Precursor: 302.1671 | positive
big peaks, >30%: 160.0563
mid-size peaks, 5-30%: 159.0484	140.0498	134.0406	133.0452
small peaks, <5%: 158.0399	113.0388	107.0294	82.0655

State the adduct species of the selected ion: [M+H]+. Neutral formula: C17H20FN3O. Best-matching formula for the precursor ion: C17H21FN3O+. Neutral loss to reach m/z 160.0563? C7H14N2O. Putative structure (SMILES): NC(=O)CC1CCN(Cc2ccc(F)c3cccnc23)CC1. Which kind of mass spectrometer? Bruker timsTOF Pro 2. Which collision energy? 60 eV. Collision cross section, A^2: 167.7.
